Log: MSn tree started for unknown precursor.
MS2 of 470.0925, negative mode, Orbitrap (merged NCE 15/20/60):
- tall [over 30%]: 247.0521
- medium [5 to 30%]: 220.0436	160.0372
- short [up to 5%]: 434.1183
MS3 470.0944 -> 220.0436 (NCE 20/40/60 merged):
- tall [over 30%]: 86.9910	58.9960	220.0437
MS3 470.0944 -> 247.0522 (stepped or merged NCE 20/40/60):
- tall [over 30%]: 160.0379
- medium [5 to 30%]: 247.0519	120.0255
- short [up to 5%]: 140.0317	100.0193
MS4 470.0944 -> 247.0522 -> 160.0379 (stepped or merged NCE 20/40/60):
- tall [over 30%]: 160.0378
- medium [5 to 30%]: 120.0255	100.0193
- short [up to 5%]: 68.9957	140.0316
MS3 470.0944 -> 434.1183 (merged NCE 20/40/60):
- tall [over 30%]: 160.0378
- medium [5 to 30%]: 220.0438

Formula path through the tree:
C21H20ClF3N3O2S- -(C10H10ClF3N2)-> C11H10NO2S-
C21H20ClF3N3O2S- -(C11H10ClNO2)-> C10H10F3N2S-
C21H20ClF3N3O2S- -(ClH)-> C21H19F3N3O2S-
ADDUCT: [M+Cl]-
FORMULA: C21H20F3N3O2S
SMILES: CCN1C(=O)C(CC(=O)Nc2cccc(C)c2)SC1=Nc1cccc(C(F)(F)F)c1
